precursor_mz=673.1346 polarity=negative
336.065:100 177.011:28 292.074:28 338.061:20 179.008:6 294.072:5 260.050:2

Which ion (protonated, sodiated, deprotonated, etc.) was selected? [2M-H]-
Elemental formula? C16H16ClNO5
The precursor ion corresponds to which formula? C32H31Cl2N2O10-
Interpreted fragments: 336.065 C16H15ClNO5-, 292.074 C15H15ClNO3-, 177.011 C10H6ClO-
Annotated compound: 2-{1-[5-(2-chlorophenyl)furan-2-yl]-N-(2-methoxyethyl)formamido}acetic acid
2D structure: Clc1ccccc1-c1ccc(C(=O)N(CCOC)CC(=O)O)o1
Instrument: Bruker timsTOF Pro 2
Which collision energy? stepped 20/40/60 eV
Collision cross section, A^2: 252.4
